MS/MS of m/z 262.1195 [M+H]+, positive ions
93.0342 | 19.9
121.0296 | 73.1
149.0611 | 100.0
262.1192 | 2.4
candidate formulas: C13H15N3O3 (+3.4 ppm), C9H19F3NO2P (+6.4 ppm), C8H16ClN7O (+6.7 ppm); 15 CHNOPSFCl formulas within 10 ppm
formula: C13H15N3O3
smiles: CCOc1ccc(C(=O)Nc2nonc2CC)cc1
instrument: Bruker timsTOF Pro 2
collision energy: stepped 20/40/60 eV
ccs: 159.6
